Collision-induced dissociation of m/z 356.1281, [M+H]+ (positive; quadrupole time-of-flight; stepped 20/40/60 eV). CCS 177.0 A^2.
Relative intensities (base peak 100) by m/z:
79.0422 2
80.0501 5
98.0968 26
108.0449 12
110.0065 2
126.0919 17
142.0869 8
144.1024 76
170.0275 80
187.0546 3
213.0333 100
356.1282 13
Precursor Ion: C15H22N3O5S+
Fragments: 213.0333 C8H9N2O3S+; 170.0275 C7H8NO2S+; 144.1024 C7H14NO2+; 142.0869 C7H12NO2+; 126.0919 C7H12NO+; 108.0449 C6H6NO+; 98.0968 C6H12N+; 80.0501 C5H6N+
Formula: C15H21N3O5S
Smiles: CC1CCN(C(=O)NCc2ncccc2S(C)(=O)=O)CC1C(=O)O
